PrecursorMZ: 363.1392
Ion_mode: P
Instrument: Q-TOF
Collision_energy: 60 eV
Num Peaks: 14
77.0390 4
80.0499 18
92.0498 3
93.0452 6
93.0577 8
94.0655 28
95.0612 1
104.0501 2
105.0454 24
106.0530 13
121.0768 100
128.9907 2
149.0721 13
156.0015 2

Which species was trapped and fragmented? [M+H]+. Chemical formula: C18H20ClFN4O. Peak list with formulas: 106.0530 C6H6N2+; 93.0452 C5H5N2+; 80.0499 C5H6N+. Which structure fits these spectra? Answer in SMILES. Cn1ncc(C(=O)NC2CCN(c3ccc(Cl)c(F)c3)C2)c1C1CC1.
